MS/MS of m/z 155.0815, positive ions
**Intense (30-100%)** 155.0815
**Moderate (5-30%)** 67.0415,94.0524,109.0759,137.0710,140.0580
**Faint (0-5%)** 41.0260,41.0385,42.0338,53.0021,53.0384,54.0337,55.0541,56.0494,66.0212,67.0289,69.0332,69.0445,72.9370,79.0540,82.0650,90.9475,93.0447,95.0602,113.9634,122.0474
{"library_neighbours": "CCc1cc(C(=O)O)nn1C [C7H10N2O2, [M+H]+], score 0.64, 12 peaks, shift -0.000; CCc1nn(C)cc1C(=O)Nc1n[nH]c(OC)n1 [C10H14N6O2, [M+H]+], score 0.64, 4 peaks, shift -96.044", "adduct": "[M+H]+", "neutral_mass": "154.0742", "candidate_formulas": "C7H10N2O2 (0.0 ppm)", "formula": "C7H10N2O2", "neutral_losses": "H2O (water) to 137.0710, CH2O2 (formic acid (or H2O + CO)) to 109.0759", "smiles": "CC(C)c1cc(C(=O)O)n[nH]1", "instrument": "Orbitrap ID-X, MSn scans merged into one pseudo-MS2", "collision_energy": "merged NCE 20/30/40/45/60"}
